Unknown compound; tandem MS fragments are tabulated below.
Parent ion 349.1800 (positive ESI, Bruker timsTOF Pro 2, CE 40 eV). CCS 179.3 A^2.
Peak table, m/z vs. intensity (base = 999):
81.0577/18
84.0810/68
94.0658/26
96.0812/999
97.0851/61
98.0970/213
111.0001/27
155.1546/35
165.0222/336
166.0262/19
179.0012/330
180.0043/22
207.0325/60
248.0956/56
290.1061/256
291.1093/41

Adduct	[M+H]+
Formula	C18H25ClN4O
Smiles	CC(C)NC1CCCN(CCc2nc(-c3cccc(Cl)c3)no2)C1
